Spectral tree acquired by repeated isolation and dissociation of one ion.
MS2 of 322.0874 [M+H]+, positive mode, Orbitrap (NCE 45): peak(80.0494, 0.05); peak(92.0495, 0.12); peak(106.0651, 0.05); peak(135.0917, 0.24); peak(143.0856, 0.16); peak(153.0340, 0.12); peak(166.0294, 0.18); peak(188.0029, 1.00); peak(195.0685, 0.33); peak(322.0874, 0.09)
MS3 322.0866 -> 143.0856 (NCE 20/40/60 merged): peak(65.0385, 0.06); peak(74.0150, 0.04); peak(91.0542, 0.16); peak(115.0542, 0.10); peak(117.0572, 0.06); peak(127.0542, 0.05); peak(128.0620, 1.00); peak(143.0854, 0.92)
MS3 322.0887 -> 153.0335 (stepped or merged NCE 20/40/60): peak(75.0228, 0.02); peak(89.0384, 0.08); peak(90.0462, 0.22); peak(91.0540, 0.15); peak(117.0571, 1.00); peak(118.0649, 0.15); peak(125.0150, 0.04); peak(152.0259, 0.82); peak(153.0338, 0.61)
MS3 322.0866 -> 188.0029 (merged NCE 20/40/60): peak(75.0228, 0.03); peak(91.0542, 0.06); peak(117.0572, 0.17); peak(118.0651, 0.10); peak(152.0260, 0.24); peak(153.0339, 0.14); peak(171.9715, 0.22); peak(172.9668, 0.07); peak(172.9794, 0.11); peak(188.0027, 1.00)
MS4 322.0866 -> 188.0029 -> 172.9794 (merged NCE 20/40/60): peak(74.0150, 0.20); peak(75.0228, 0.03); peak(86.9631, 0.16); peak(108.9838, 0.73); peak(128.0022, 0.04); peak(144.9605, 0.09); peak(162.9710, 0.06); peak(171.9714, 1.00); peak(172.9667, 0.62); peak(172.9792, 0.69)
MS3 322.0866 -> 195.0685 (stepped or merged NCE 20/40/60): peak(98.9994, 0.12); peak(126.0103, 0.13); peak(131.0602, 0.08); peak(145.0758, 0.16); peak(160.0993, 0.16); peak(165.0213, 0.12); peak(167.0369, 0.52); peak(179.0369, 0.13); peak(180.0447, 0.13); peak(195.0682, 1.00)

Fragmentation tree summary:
C16H18Cl2N3+ -(C8H10ClN2)-> C8H8ClN+
C16H18Cl2N3+ -(C8H10N2)-> C8H8Cl2N+ -(CH3)-> C7H5Cl2N+
C16H18Cl2N3+ -(C6H6ClN)-> C10H12ClN2+
1. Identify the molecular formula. C16H17Cl2N3
2. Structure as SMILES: Clc1cccc(N2CCN(Cc3ccncc3)CC2)c1Cl
